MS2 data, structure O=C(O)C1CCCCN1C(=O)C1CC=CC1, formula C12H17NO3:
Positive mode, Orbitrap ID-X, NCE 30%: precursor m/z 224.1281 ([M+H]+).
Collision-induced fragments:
Intense [> 30 %]: 130.0861 [C6H12NO2+]	67.0540 [C5H7+]	84.0806 [C5H10N+]
Faint [≤ 5 %]: 95.0490 [C6H7O+]
